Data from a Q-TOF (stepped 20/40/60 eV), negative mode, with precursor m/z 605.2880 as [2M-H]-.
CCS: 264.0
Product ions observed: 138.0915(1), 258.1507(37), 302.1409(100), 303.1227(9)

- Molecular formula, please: C17H21NO4
- Groups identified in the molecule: carboxylic acid, amide, methoxy, benzene ring
- Top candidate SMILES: COCc1cc(NC(=O)C23CCC(CC2)C3)cc(C(=O)O)c1
